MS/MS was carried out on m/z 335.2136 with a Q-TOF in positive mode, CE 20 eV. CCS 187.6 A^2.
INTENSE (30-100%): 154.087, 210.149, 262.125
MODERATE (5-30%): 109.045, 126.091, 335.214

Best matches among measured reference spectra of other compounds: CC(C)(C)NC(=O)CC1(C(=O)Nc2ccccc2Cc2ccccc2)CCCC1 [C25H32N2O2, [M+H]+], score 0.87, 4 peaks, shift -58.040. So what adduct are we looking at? [M+H]+. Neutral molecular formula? C19H27FN2O2. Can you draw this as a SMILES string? CC(C)(C)NC(=O)CC1(C(=O)NCc2ccc(F)cc2)CCCC1.
